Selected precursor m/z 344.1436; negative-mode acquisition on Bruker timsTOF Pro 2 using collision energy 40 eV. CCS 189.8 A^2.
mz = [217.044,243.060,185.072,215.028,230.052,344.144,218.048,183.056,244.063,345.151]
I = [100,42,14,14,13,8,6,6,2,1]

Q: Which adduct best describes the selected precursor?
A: [M-H]-
Q: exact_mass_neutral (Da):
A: 345.1511
Q: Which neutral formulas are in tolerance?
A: C10H19N9O5 (-0.1 ppm), C18H23N3O2S (-0.6 ppm), C15H21F2N3O4 (+2.5 ppm), C15H25Cl2N5 (+6.3 ppm); 58 CHNOPSFCl formulas within 10 ppm
Q: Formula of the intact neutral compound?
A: C18H23N3O2S
Q: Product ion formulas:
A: 243.060 C13H11N2OS-, 230.052 C12H10N2OS-, 217.044 C11H9N2OS-, 215.028 C11H7N2OS-, 185.072 C11H9N2O-
Q: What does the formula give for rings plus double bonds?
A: 9
Q: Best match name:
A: 5-methyl-2-{[2-(2-methylmorpholin-4-yl)ethyl]sulfanyl}-6-phenyl-1,4-dihydropyrimidin-4-one
Q: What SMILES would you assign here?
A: Cc1c(-c2ccccc2)[nH]c(SCCN2CCOC(C)C2)nc1=O
